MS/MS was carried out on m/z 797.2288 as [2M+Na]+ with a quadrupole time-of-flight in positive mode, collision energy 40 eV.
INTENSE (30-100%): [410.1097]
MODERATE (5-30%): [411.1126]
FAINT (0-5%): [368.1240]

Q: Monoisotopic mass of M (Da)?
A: 387.1195
Q: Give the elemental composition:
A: C20H16F3N3O2
Q: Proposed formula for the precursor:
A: C40H32F6N6NaO4+
